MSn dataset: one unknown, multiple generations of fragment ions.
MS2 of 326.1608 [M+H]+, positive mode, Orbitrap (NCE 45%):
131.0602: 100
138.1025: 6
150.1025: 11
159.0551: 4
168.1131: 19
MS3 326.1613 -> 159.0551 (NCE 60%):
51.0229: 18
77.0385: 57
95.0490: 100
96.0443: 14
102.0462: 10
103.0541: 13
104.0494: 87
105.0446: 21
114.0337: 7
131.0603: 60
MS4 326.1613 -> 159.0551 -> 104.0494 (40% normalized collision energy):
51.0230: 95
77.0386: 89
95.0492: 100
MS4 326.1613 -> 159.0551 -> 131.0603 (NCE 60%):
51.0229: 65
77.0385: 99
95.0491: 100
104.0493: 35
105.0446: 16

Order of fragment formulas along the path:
C17H20N5O2+ -(C8H13N3O)-> C9H7N2O+ -(C2HNO)-> C7H6N+
C17H20N5O2+ -(C8H13N3O)-> C9H7N2O+ -(CO)-> C8H7N2+
1. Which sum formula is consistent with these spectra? C17H19N5O2
2. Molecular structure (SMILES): O=C(Cc1ccc2cn[nH]c2c1)Nc1cc(C2CCOCC2)[nH]n1
